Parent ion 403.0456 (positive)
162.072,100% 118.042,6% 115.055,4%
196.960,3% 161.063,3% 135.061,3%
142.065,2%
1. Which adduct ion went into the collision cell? [M+H]+
2. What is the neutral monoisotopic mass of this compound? 402.0379
3. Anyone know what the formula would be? C19H16BrFN2O2
4. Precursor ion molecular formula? C19H17BrFN2O2+
5. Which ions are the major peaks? 162.072 C10H9FN+, 118.042 C8H6O+, 115.055 C9H7+
6. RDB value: 12
7. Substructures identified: amide, benzene ring, indole, aryl fluoride, aryl bromide
8. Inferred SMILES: O=C(NCCc1c[nH]c2ccc(F)cc12)C1COc2ccc(Br)cc21
9. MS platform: Bruker timsTOF Pro 2
10. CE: 40 eV
11. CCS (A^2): 180.7
